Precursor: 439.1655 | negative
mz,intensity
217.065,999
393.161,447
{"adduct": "[M+HCOO]-", "candidate_formulas": "C18H26N4O4S (-0.5 ppm), C11H23F5N8S (-3.4 ppm), C15H25ClF2N6O2 (-5.7 ppm), C19H30ClF2O2P (+8.4 ppm); 110 CHNOPSFCl formulas within 10 ppm", "formula": "C18H26N4O4S", "fragments": "393.161 C18H25N4O4S-, 217.065 C8H13N2O3S-", "smiles": "CNC(=O)C1CCS(=O)(=O)C12CN(C(=O)NCC(C)(C)c1ccncc1)C2", "instrument": "Bruker timsTOF Pro 2", "collision_energy": "20 eV", "ccs": "202.6"}
